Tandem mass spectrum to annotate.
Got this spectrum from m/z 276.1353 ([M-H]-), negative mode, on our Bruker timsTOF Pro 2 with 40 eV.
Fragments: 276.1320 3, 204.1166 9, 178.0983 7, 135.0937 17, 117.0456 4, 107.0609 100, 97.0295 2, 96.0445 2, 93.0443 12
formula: C14H19N3O3
groups: carboxylic acid; amide; pyrimidine
smiles: Cc1ncc(C(=O)NC2CC(C(=O)O)C2)c(C(C)C)n1
